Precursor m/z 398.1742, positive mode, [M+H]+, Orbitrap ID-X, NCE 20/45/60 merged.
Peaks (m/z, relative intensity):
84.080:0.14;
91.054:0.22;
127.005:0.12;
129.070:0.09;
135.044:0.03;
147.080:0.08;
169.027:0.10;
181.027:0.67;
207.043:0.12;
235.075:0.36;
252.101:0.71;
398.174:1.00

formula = C21H24ClN5O
name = N-(1-{6-CHLORO-[1,2,4]TRIAZOLO[4,3-A]PYRIDIN-3-YL}PIPERIDIN-4-YL)-4-PHENYLBUTANAMIDE
smiles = O=C(CCCc1ccccc1)NC1CCN(c2nnc3ccc(Cl)cn23)CC1
